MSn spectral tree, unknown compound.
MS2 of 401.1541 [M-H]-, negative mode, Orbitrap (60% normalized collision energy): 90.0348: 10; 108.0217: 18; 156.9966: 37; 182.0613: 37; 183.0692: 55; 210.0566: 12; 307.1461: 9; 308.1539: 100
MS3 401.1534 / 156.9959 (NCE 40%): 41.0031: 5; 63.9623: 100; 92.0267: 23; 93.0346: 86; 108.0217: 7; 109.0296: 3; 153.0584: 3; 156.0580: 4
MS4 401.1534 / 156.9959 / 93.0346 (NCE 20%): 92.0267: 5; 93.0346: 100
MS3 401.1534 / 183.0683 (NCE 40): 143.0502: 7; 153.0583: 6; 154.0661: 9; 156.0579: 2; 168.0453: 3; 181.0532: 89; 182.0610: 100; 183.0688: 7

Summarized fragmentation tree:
C21H25N2O4S-, minus C15H20N2O gives C6H5O3S-, minus O2S gives C6H5O-
Composition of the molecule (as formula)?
C21H26N2O4S
Structure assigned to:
N-cyclohexyl-2-{[(4-ethoxyphenyl)sulfonyl]amino}benzamide
Canonical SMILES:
CCOc1ccc(S(=O)(=O)Nc2ccccc2C(=O)NC2CCCCC2)cc1
